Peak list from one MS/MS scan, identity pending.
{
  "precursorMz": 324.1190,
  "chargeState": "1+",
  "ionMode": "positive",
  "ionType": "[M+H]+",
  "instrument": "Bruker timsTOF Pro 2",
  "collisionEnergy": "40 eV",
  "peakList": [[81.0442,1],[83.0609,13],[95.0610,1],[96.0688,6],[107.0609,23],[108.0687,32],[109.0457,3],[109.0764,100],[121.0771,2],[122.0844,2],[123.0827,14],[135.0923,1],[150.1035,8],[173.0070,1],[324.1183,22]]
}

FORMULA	C15H18FN3O2S
SMILES	Cc1c(F)cccc1S(=O)(=O)N1CCC(c2nccn2C)C1
NAME	2-[1-(3-fluoro-2-methylbenzenesulfonyl)pyrrolidin-3-yl]-1-methyl-1H-imidazole
